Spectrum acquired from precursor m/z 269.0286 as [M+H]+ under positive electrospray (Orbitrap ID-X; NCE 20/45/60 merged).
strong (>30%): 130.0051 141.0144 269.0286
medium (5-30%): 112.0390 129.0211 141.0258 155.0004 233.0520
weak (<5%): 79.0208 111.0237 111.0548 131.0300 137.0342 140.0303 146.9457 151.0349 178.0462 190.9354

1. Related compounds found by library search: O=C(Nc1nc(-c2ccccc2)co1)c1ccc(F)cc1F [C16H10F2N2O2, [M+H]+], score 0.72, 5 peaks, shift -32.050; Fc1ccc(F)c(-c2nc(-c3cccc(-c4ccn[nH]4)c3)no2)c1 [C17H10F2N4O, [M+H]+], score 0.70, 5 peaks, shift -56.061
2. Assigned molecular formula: C12H7ClF2N2O
3. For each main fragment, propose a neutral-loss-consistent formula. 233.0520 C12H7F2N2O+, 141.0144 C7H3F2O+, 129.0211 C5H6ClN2+
4. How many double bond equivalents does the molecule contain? 9
5. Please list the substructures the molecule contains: amide, benzene ring, pyridine, aryl fluoride, aryl chloride
6. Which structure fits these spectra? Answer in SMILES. N(C(=O)c1ccc(F)c(F)c1)c1ccc(Cl)nc1
